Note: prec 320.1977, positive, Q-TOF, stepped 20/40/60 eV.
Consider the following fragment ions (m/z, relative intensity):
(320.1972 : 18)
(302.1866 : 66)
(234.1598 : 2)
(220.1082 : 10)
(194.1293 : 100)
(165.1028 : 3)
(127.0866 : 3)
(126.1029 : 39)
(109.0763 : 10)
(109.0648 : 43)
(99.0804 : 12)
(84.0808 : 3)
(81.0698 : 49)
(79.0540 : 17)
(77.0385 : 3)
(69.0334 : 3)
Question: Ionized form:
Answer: [M+H]+
Question: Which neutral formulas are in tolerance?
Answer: C17H25N3O3 (+2.6 ppm), C14H29N3O3S (-8.0 ppm), C17H28ClF2N (+8.1 ppm), C14H26F5NO (-9.5 ppm); 17 CHNOPSFCl formulas within 10 ppm
Question: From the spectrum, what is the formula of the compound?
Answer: C17H25N3O3
Question: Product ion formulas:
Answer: 302.1866 C17H24N3O2+; 194.1293 C10H16N3O+; 81.0698 C6H9+
Question: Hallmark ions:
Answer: 84.0808 = tetrahydropyridinium (piperidine type)
Question: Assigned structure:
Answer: O=C(N1CCCC(c2noc(C3CC3)n2)C1)C1(O)CCCCC1
